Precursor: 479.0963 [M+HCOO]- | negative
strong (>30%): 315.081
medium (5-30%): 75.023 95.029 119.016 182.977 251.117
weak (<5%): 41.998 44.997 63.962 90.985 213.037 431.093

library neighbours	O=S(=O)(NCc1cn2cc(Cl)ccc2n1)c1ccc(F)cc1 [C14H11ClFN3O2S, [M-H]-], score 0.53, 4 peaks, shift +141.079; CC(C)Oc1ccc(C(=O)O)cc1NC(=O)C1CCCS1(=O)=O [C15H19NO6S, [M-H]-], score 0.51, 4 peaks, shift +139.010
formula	C17H23FN2O6S2
diagnostic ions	41.998 = cyanate
rdbe	7
smiles	C(CNC(=O)c1cc(S(=O)(=O)C2CCS(=O)(=O)C2)ccc1F)N1CCOCC1
instrument	Orbitrap ID-X
collision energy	stepped or merged NCE 15/20/60
